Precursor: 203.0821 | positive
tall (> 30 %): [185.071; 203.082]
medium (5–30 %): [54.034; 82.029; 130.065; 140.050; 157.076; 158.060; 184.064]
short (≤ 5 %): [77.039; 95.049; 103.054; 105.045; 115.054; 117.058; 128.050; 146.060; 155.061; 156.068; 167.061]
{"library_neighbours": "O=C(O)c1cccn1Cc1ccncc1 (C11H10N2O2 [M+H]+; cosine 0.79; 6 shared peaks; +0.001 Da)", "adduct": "[M+H]+", "formula": "C11H10N2O2", "fragments": "185.071 C11H9N2O+; 184.064 C11H8N2O+; 167.061 C11H7N2+; 158.060 C10H8NO+; 157.076 C10H9N2+", "class": "Organoheterocyclic compounds > Diazanaphthalenes > Benzodiazines", "smiles": "O=c1c2ccccc2nc2n1CCC2O", "name": "Vasicinone", "reported_from": "Justicia adhatoda, Peganum harmala, Peganum nigellastrum, Nitraria sibirica and others", "instrument": "Orbitrap ID-X", "collision_energy": "NCE 20/45/60 merged"}
